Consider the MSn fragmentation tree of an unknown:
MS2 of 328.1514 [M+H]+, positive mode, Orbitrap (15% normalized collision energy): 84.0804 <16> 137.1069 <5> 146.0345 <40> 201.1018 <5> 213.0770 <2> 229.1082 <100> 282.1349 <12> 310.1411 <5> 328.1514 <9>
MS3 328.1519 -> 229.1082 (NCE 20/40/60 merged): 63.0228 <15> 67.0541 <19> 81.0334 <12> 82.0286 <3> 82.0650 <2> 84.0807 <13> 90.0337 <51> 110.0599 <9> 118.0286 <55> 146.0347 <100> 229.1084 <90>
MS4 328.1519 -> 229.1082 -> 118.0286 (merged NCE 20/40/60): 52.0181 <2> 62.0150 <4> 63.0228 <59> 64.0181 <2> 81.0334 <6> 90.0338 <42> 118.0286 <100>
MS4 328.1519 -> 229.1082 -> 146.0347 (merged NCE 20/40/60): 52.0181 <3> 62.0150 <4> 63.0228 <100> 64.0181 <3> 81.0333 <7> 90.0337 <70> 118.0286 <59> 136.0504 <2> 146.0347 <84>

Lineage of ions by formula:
C15H18N7O2+ -(C3H5N3O)-> C12H13N4O+ -(C5H9N)-> C7H4N3O+
Formula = C15H17N7O2
Smiles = O=C(c1ccc2n[nH]nc2c1)N1CCCC(n2cc(CO)nn2)C1
